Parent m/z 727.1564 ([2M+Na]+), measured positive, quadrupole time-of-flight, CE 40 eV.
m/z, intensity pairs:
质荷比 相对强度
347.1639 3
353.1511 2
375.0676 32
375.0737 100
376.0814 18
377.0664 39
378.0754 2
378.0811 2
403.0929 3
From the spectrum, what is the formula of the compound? C16H17ClN2O5.
